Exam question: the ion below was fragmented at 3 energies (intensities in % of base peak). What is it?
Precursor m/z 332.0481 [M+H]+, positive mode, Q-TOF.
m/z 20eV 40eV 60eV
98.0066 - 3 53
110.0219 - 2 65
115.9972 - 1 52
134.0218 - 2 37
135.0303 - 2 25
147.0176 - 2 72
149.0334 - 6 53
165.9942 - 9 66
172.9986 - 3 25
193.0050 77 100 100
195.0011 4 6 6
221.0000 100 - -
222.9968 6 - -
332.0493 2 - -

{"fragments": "221.0000 C7H4F3N2OS+", "formula": "C13H9F4N3OS", "smiles": "O=C(CSc1nccc(C(F)(F)F)n1)Nc1cccc(F)c1"}
